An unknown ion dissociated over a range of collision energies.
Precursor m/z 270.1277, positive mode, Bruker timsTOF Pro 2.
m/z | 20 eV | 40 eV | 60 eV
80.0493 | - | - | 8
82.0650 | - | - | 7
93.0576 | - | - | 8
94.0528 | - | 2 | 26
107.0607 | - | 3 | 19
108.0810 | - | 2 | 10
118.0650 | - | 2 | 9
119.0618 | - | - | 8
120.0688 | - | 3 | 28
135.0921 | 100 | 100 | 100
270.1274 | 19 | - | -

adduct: [M+H]+
fragments: 135.0921 C8H11N2+; 120.0688 C7H8N2+; 107.0607 C6H7N2+; 94.0528 C5H6N2+
formula: C12H19N3O2S
smiles: C(c1cn2c(n1)CCCC2)N(C)S(=O)(=O)C1CC1
name: N-({5H,6H,7H,8H-imidazo[1,2-a]pyridin-2-yl}methyl)-N-methylcyclopropanesulfonamide
